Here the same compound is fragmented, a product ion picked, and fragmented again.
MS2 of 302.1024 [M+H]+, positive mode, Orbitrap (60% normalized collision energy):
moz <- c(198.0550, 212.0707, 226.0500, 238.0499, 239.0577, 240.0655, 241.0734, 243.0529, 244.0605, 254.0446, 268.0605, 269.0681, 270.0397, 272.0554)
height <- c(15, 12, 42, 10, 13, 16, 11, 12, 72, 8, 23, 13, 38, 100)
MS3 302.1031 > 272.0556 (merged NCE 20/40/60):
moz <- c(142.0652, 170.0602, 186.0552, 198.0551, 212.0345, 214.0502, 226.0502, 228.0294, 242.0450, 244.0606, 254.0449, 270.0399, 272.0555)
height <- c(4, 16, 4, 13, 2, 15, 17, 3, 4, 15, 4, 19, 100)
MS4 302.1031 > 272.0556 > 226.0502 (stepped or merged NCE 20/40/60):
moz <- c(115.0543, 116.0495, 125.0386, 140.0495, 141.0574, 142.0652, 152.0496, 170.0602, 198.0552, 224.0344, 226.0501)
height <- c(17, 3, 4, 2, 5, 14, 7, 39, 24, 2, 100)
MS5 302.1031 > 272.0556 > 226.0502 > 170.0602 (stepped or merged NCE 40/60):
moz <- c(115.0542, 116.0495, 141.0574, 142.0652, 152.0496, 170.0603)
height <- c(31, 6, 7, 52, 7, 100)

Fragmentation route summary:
C16H16NO5+ -(C2H6)-> C14H10NO5+ -(CH2O2)-> C13H8NO3+ -(C2O2)-> C11H8NO+
1. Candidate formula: C16H15NO5
2. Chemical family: Organoheterocyclic compounds > Quinolines and derivatives > Benzoquinolines
3. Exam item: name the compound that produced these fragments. 1,5-dihydroxy-2,3-dimethoxy-10-methyl-9-acridone
4. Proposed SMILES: COc1cc2c(c(O)c1OC)c(=O)c1cccc(O)c1n2C
